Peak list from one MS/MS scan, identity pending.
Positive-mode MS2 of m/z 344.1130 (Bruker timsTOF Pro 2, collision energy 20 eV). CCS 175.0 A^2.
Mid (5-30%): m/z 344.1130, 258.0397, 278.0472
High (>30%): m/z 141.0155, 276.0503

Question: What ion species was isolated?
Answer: [M+H]+
Question: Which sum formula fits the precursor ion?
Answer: C16H20F2NO3S+
Question: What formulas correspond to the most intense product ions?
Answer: 278.0472 C14H10F2NOS+; 276.0503 C11H12F2NO3S+; 258.0397 C11H10F2NO2S+; 141.0155 C7H3F2O+
Question: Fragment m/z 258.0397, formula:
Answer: C11H10F2NO2S+
Question: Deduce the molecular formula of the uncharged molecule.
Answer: C16H19F2NO3S
Question: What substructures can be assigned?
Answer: amide, benzene ring, aryl fluoride
Question: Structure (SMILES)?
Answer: O=C(c1cc(F)cc(F)c1)N(C1CCCC1)C1CCS(=O)(=O)C1
Question: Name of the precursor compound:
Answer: N-cyclopentyl-N-(1,1-dioxo-1lambda6-thiolan-3-yl)-3,5-difluorobenzamide
